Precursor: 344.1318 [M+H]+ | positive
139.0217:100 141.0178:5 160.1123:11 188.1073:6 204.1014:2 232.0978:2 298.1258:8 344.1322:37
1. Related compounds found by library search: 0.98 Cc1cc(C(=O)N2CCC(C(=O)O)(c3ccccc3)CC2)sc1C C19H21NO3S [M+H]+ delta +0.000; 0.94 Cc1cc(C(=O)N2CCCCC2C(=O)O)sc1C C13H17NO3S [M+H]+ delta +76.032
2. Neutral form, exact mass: 343.1242
3. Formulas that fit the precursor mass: C10H23FN5O3PS (+0.6 ppm), C19H21NO3S (+0.9 ppm), C12H24ClFN3O3P (+5.1 ppm); 64 CHNOPSFCl formulas within 10 ppm
4. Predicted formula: C19H21NO3S
5. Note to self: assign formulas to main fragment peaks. 298.1258 C18H20NOS+; 160.1123 C11H14N+; 139.0217 C7H7OS+
6. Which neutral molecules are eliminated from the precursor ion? CH2O2 (formic acid (or H2O + CO)) to 298.1258
7. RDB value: 10
8. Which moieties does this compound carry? carboxylic acid, amide, benzene ring, piperidine, thiophene
9. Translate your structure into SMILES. Cc1cc(C(=O)N2CCC(C(=O)O)(c3ccccc3)CC2)c(C)s1
10. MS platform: Bruker timsTOF Pro 2
11. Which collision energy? 20 eV
12. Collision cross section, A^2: 183.9
